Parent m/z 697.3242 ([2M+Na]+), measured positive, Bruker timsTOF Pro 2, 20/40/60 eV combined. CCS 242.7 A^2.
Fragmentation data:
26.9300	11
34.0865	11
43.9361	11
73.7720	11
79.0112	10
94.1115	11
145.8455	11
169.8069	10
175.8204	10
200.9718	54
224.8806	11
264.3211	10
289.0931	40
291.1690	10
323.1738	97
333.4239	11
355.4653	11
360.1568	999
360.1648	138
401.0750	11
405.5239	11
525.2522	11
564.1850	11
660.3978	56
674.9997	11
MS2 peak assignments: 360.1568 C21H23NNaO3+. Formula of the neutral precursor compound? C21H23NO3. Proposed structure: OC(=O)c1ccc2c(c1)CN(C(=O)C(C)Cc1ccc(C)cc1)CC2.
